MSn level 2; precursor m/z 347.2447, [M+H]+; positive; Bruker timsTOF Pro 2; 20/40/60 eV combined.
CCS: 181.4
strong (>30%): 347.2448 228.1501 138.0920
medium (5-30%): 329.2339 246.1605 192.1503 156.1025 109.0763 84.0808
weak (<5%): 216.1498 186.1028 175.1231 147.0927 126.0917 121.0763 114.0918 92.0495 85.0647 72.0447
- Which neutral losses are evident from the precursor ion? H2O (water) to 329.2339
- Give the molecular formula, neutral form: C19H30N4O2
- Compound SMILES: Cc1cccc(NCC2CCCN2C(=O)CCNC(=O)C(C)(C)C)n1
